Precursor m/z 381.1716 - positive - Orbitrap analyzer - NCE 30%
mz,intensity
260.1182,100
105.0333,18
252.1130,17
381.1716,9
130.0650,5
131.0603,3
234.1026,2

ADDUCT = [M+H]+
NEUTRAL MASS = 380.1637
PRECURSOR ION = C24H21N4O+
DIAGNOSTIC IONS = 130.0650 = indolylmethyl (quinolinium), 105.0333 = benzoyl
FORMULA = C24H20N4O
SMILES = O=C(NC(Cc1c[nH]c2ccccc12)c1nc2ccccc2[nH]1)c1ccccc1
